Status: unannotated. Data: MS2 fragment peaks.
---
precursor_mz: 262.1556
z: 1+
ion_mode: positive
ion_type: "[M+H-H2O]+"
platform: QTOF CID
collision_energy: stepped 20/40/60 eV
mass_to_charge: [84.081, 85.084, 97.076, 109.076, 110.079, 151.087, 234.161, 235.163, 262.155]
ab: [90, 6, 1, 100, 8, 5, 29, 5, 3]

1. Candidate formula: C14H21N3O3
2. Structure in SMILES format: O=C(CC1CCOC1)Nc1cc(C2CCOCC2)[nH]n1
